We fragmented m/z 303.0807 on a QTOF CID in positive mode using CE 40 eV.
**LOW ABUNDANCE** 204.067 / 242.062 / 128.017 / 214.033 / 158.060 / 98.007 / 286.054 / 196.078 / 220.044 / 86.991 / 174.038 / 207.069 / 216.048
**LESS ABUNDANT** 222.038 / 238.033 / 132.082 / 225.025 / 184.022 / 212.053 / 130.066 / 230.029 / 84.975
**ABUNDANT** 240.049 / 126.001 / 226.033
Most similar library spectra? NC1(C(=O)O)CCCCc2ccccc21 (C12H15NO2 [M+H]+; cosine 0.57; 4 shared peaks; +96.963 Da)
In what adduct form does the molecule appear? [M+H]+
Give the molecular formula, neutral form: C15H14N2O3S
Major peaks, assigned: 240.049 C14H10NOS+; 238.033 C14H8NOS+; 226.033 C13H8NOS+; 225.025 C13H7NOS+; 204.067 C11H10NO3+; 132.082 C9H10N+; 130.066 C9H8N+; 126.001 C5H4NOS+
Neutral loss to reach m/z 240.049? CH5NO2
Determine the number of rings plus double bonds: 10
Which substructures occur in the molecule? carboxylic acid, amide, benzene ring
Can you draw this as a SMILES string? Cc1nscc1C(=O)N1CCC(C(=O)O)c2ccccc21
Compound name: 1-(3-methyl-1,2-thiazole-4-carbonyl)-1,2,3,4-tetrahydroquinoline-4-carboxylic acid
